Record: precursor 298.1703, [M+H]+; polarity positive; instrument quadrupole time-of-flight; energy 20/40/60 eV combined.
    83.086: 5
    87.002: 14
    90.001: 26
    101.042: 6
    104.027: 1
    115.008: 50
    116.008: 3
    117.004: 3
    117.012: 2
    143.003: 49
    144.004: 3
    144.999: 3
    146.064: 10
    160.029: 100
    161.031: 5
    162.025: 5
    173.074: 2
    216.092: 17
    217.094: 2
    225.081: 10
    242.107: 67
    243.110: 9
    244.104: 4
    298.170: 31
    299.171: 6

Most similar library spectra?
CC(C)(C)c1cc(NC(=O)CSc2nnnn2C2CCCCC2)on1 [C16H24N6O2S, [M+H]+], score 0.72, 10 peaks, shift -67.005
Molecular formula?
C13H23N5OS
The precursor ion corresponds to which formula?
C13H24N5OS+
What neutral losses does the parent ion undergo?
C4H8 (butene) to 242.107
Can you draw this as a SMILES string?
CC(C)(C)NC(=O)CSc1nnnn1C1CCCCC1
